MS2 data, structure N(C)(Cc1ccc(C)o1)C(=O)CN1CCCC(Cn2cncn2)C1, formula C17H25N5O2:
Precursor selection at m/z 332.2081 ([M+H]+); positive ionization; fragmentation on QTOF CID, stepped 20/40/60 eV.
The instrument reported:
BIG PEAKS, 30-100%: m/z 95.049 [C6H7O+]
MID-SIZE PEAKS, 5-30%: m/z 179.129 [C9H15N4+]; 238.167 [C11H20N5O+]; 332.209 [C17H26N5O2+]
SMALL PEAKS, 0-5%: m/z 110.097 [C7H12N+]; 136.088 [C7H10N3+]
CCS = 179.7
